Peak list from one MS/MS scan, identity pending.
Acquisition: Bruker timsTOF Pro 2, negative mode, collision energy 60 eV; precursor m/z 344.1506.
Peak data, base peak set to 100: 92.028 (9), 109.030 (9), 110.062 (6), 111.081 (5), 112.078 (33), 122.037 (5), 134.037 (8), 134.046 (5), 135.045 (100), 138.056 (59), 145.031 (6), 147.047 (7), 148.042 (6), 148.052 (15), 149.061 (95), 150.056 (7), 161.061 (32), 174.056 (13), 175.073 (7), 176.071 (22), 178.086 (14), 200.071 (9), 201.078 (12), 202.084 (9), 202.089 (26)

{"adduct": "[M-H]-", "formula": "C19H23NO5", "smiles": "O=C(O)C1CCC(C(=O)N2CCCC2c2cccc3c2OCCO3)C1"}
